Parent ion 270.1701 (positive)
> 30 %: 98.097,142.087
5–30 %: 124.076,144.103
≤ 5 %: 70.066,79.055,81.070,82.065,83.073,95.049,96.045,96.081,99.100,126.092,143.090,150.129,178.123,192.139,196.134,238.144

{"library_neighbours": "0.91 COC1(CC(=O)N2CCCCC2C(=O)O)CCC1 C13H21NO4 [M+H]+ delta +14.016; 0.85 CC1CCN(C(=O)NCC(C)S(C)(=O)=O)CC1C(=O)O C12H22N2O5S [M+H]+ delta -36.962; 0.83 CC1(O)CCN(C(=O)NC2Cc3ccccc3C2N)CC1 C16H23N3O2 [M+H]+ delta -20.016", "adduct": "[M+H]+", "candidate_formulas": "C14H23NO4 (+0.4 ppm), C7H23N7O2S (-2.1 ppm), C11H24FNO5 (-3.8 ppm); 11 CHNOPSFCl formulas within 10 ppm", "formula": "C14H23NO4", "fragments": "144.103 C7H14NO2+, 142.087 C7H12NO2+, 124.076 C7H10NO+, 98.097 C6H12N+, 96.081 C6H10N+", "smiles": "COC1(CC(=O)N2CCCC(C)(C(=O)O)C2)CCC1", "instrument": "Bruker timsTOF Pro 2", "collision_energy": "40 eV", "ccs": "158.9"}
